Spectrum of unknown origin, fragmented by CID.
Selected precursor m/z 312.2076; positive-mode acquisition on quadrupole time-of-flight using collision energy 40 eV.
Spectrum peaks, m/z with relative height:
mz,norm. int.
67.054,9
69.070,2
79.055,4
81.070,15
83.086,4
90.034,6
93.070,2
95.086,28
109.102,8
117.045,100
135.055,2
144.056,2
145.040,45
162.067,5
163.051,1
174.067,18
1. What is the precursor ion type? [M+H]+
2. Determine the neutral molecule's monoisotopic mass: 311.1998
3. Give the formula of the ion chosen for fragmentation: C19H26N3O+
4. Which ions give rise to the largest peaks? 174.067 C9H8N3O+; 145.040 C8H5N2O+; 117.045 C7H5N2+; 109.102 C8H13+; 95.086 C7H11+; 90.034 C6H4N+; 81.070 C6H9+; 67.054 C5H7+
5. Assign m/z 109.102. C8H13+
6. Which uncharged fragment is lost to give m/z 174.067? C10H18
7. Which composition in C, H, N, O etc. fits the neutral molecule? C19H25N3O
8. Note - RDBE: 9
9. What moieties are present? amide, nitrile, pyridine, pyrrolidine
10. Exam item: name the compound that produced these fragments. 6-[2-(cyclohexylmethyl)pyrrolidine-1-carbonyl]-2-methylpyridine-3-carbonitrile
11. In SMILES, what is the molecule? Cc1nc(C(=O)N2CCCC2CC2CCCCC2)ccc1C#N
